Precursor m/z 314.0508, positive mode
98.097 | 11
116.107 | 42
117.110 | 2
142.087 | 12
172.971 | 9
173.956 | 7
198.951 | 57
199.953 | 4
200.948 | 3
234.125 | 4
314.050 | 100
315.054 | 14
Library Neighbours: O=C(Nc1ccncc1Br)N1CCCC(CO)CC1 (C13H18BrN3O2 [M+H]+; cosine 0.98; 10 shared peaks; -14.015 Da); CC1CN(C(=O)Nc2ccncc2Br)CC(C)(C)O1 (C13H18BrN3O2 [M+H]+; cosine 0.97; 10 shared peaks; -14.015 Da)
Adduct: [M+H]+
Neutral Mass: 313.0426
Formula: C12H16BrN3O2
Smiles: CC(O)C1CCN(C(=O)Nc2ccncc2Br)C1
Instrument: Bruker timsTOF Pro 2
Collision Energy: 20 eV
Ccs: 165.2
